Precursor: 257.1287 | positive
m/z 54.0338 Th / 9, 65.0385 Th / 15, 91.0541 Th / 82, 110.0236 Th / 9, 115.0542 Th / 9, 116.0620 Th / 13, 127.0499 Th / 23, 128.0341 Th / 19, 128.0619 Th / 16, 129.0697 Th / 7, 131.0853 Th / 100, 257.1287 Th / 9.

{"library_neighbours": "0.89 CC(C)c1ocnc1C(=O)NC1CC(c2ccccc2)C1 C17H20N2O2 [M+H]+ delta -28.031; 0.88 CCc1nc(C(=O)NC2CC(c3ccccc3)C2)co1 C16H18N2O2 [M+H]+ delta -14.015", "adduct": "[M+H]+", "formula": "C15H16N2O2", "name": "2-methyl-N-[(1r,3r)-3-phenylcyclobutyl]-1,3-oxazole-4-carboxamide", "smiles": "Cc1nc(C(=O)NC2CC(c3ccccc3)C2)co1", "instrument": "Orbitrap ID-X, MSn scans merged into one pseudo-MS2", "collision_energy": "stepped or merged NCE 15/20/40/60"}
